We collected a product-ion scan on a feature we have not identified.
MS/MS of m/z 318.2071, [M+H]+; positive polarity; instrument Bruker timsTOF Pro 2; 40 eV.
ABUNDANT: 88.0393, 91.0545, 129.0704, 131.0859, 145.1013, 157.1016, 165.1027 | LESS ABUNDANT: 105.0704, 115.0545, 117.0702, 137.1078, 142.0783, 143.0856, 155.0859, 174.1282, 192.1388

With [M+H]+ as the ion type, we get M = 318.2071 - 1.0073 = 317.1998.
Against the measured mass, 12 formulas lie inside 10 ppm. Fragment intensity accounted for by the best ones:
C19H27NO3 +2.3 ppm, 89%
C17H24FN5 -5.5 ppm, 84%
C13H28N5O2P +5.6 ppm, 46%
C12H24FN7O2 +7.2 ppm, 46%
C14H25F2N5O -9.1 ppm, 40%
In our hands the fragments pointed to C19H27NO3: +2.3 ppm, RDBE 7.
Here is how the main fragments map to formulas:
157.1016 C12H13+, loss of C7H15NO3
145.1013 C11H13+, loss of C8H15NO3
131.0859 C10H11+, loss of C9H17NO3
129.0704 C10H9+, loss of C9H19NO3
91.0545 C7H7+, loss of C12H21NO3; benzyl/tropylium
Fragment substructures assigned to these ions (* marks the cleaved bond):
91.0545 *C(*)c1ccccc1
Everything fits COC1(CC(=O)N2CCC(c3ccccc3)C(CO)C2)CCC1, a C19H27NO3 molecule.
